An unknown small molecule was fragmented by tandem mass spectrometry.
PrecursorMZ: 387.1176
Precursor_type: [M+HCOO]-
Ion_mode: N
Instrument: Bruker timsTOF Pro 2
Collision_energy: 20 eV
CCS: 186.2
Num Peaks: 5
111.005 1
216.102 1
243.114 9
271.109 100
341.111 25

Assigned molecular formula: C16H17F3N2O3. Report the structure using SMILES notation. O=C1CCCN1Cc1ccc(C(=O)N2CC(O)(C(F)(F)F)C2)cc1.
